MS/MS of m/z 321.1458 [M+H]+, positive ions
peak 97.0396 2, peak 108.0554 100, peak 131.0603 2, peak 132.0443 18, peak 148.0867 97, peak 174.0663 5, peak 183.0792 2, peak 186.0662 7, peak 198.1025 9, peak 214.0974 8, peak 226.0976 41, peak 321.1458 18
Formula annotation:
C17H16N6O
Fragment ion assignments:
226.0976 C13H12N3O+; 148.0867 C8H10N3+; 108.0554 C5H6N3+
Functional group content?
pyridine, pyrimidine
Report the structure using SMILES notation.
O=c1ccc(-c2ccncc2)nn1CC1CN(c2ncccn2)C1
Instrument:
Orbitrap ID-X
Energy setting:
NCE 45
